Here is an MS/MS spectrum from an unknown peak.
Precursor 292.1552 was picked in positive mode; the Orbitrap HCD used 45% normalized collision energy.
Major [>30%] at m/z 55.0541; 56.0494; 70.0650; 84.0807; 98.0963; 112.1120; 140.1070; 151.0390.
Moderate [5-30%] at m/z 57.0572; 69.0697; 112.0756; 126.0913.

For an [M+H]+ ion, the uncharged species has mass 292.1552 - 1.0073 = 291.1479 Da.
At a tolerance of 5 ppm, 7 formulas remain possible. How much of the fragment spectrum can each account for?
C9H21N7O2S +0.6 ppm, 89%
C16H21NO4 +3.0 ppm, 100%
C14H23F2NOS +3.7 ppm, 100%
Result: C16H21NO4 (+3.0 ppm, RDBE 7). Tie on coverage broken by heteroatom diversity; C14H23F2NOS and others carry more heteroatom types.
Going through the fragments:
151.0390 C8H7O3+, loss of C8H15NO
140.1070 C8H14NO+, loss of C8H8O3
112.1120 C7H14N+, loss of C9H8O4
98.0963 C6H12N+, loss of C10H10O4
55.0541 C4H7+, loss of C12H15NO4
Rough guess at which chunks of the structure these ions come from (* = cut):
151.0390 *COc1ccc(C(=O)O)cc1
140.1070 *C(=O)N1C(C)CCCC1C
112.1120 *N1C(C)CCCC1C
The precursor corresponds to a C16H21NO4 species with structure CC1CCCC(C)N1C(=O)COc1ccc(C(=O)O)cc1.
